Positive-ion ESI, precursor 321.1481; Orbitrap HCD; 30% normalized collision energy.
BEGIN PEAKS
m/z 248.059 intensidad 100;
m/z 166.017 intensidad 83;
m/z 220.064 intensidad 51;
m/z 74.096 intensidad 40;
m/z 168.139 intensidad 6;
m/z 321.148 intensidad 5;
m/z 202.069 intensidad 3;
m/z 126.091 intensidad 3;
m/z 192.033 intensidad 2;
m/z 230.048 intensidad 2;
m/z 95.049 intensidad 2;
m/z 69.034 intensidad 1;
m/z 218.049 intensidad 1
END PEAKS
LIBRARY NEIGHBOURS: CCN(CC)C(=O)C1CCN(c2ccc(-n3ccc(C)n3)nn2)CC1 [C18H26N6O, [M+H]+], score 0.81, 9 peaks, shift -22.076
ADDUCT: [M+H]+
NEUTRAL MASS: 320.1404
FORMULA: C16H21ClN4O
SMILES: CC(C)N(C)C(=O)C1CCN(c2ncc(C#N)cc2Cl)CC1
